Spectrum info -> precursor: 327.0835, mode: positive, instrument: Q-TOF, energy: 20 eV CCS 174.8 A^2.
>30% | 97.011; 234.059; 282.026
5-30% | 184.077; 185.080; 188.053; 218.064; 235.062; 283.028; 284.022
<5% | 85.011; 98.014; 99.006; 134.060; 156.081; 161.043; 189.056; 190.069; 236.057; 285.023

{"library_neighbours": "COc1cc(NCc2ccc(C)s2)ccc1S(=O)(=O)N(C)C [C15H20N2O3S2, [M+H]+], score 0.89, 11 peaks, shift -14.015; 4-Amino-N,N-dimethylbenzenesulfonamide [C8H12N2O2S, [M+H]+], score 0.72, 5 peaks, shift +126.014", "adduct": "[M+H]+", "formula": "C14H18N2O3S2", "fragments": "282.026 C12H12NO3S2+, 188.053 C11H10NS+, 97.011 C5H5S+", "neutral_losses": "C2H7N (dimethylamine or ethylamine) to 282.026", "smiles": "COc1cc(NCc2cccs2)ccc1S(=O)(=O)N(C)C"}
